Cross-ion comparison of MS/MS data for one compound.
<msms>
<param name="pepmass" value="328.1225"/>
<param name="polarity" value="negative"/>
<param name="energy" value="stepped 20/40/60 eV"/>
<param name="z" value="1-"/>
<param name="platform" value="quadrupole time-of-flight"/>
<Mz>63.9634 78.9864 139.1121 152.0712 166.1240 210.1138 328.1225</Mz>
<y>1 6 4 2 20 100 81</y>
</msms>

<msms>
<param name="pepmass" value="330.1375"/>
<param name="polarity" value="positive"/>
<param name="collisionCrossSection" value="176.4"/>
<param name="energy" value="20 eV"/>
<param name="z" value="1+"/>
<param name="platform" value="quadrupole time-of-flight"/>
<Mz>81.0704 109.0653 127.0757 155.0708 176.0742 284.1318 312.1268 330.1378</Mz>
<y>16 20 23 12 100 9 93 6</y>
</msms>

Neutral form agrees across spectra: 329.1298 from 328.1225 as [M-H]-; 329.1302 from 330.1375 as [M+H]+.
- Which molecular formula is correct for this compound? C15H23NO5S
- Note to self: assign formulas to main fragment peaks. from the [M-H]- precursor, 210.1138 C11H16NO3-, 166.1240 C10H16NO-, 78.9864 CH3O2S-
- Enter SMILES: C=CCN(C(=O)C1CCC(C(=O)O)CC1)C1CCS(=O)(=O)C1
